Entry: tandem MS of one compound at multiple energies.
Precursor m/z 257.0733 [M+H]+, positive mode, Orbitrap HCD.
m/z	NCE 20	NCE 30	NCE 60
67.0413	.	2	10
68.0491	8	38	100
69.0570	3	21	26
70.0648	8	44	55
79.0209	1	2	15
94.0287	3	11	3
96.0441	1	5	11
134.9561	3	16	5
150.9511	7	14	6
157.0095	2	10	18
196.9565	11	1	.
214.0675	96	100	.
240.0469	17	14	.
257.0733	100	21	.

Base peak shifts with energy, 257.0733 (C11H11F2N2O3+) first, then 68.0491 (C4H6N+) at the top of the ramp.
1. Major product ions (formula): 240.0469 C11H8F2NO3+, 214.0675 C10H10F2NO2+, 157.0095 C7H3F2O2+, 96.0441 C5H6NO+, 94.0287 C5H4NO+, 70.0648 C4H8N+, 69.0570 C4H7N+, 68.0491 C4H6N+
2. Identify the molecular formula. C11H10F2N2O3
3. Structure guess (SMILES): NC(=O)N1CC2Oc3c(F)ccc(F)c3OC2C1
4. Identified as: (3R,7S)-10,13-difluoro-2,8-dioxa-5-azatricyclo[7.4.0.0,3,7]trideca-1(13),9,11-triene-5-carboxamide
